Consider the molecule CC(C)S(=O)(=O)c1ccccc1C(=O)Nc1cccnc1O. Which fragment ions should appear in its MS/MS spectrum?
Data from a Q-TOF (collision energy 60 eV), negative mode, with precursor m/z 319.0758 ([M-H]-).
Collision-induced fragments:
> 63.9629 : 0.27 O2S-
> 77.0397 : 0.11 C6H5-
> 82.0299 : 0.13
> 107.0168 : 0.08 C3H7O2S-
> 107.0250 : 0.11 C5H3N2O-
> 108.0336 : 0.19 C5H4N2O-
> 109.0414 : 0.95 C5H5N2O-
> 119.0256 : 0.05 C6H3N2O-
> 135.0204 : 1.00 C6H3N2O2-
> 141.0024 : 0.14 C6H5O2S-
> 211.0499 : 0.05 C12H7N2O2-
